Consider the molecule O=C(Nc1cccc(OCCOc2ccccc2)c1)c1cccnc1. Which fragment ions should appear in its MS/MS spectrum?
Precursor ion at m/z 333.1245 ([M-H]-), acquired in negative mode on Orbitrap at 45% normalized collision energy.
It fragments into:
134.024 / 100 "C7H4NO2-";
211.051 / 81 "C12H7N2O2-";
93.034 / 58 "C6H5O-";
212.059 / 48 "C12H8N2O2-";
333.125 / 22 "C20H17N2O3-";
239.082 / 10 "C14H11N2O2-";
160.040 / 8 "C9H6NO2-";
183.056 / 6 "C11H7N2O-"
